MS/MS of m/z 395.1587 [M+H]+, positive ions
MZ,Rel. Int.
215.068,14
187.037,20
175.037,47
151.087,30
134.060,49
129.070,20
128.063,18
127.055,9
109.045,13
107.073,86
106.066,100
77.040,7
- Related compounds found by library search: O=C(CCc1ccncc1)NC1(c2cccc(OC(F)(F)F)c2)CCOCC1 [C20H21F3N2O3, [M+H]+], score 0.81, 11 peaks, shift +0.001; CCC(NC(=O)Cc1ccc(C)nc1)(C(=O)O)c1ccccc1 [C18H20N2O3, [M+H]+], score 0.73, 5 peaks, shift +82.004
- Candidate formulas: C20H21F3N2O3 (+2.5 ppm), C22H22N2O5 (-3.7 ppm), C10H25F3N8OS2 (-7.8 ppm); 138 CHNOPSFCl formulas within 10 ppm
- Identify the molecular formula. C20H21F3N2O3
- Identify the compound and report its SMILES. Cc1ccncc1CC(=O)NC1(c2cccc(OC(F)(F)F)c2)CCOCC1
- Instrument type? Bruker timsTOF Pro 2
- Energy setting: 60 eV
- Collision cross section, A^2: 188.3
